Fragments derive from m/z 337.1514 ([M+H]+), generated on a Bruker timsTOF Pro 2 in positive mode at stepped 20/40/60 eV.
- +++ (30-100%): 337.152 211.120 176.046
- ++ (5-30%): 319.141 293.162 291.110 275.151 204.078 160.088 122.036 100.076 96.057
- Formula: C15H20N4O5
- Proposed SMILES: O=C(Cn1cc(NC(=O)C2(C(=O)O)CCC2)cn1)N1CCOCC1
